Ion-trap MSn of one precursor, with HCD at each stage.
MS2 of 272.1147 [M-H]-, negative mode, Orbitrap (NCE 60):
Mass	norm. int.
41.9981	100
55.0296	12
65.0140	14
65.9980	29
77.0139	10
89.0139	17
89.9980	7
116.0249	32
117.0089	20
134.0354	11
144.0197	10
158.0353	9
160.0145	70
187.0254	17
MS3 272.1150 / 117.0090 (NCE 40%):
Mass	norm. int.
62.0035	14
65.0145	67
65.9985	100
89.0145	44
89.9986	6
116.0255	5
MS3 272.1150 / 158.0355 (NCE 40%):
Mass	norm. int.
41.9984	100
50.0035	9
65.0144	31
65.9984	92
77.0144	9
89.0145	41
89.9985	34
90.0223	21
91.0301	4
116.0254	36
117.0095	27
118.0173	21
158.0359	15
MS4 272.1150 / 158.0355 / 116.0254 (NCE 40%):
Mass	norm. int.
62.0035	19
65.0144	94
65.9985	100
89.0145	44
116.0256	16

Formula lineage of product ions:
C13H14N5O2-, minus C7H13N3O gives C6HN2O-
C13H14N5O2-, minus C5H10N2O gives C8H4N3O-, minus C2H2O gives C6H2N3-
Question: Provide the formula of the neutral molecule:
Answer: C13H15N5O2
Question: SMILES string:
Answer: Cc1noc(-c2ccc(NC(=O)N3CCCC3)cn2)n1
